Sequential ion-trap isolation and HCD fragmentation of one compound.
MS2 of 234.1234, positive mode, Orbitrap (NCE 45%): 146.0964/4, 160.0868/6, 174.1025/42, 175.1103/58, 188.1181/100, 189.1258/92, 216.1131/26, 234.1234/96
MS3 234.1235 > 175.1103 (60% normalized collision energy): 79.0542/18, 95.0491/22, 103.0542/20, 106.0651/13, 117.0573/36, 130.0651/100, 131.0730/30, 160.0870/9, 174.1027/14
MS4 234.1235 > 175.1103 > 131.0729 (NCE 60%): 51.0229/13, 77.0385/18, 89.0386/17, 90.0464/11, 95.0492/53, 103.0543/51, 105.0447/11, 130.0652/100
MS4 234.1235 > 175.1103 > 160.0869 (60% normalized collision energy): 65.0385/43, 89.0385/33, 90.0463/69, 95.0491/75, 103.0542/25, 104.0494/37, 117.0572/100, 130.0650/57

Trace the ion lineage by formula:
C12H16N3O2+ -(C2H3O2)-> C10H13N3+ -(CH4N2)-> C9H9N+
C12H16N3O2+ -(C2H3O2)-> C10H13N3+ -(CH3)-> C9H10N3+
ADDUCT	[M+H]+
FORMULA	C12H15N3O2
SMILES	Cc1nc2c(c(C)nn2C)c(C)c1CC(=O)O
